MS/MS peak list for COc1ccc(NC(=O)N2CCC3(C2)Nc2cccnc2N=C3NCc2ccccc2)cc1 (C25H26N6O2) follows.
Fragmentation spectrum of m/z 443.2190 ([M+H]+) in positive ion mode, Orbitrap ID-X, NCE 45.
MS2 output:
++, 5–30 %: 160.087,161.082,203.116,237.113,251.129 | +++, > 30 %: 91.054,187.098,294.171
